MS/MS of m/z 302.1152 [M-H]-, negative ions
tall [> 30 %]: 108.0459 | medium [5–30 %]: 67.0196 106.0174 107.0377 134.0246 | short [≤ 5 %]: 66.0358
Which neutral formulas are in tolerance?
C15H17N3O4 (+1.9 ppm), C16H13N7 (-2.5 ppm), C10H18ClN7O2 (+4.7 ppm), C15H17F4NO (-7.1 ppm); 37 CHNOPSFCl formulas within 10 ppm
Give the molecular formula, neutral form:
C15H17N3O4
Elemental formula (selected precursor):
C15H16N3O4-
Substructures:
carboxylic acid, amide, benzene ring, pyrazole
SMILES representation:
CCn1ccc(CC(=O)Nc2cccc(OCC(=O)O)c2)n1
MS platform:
Bruker timsTOF Pro 2
CE:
60 eV
CCS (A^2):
168.7
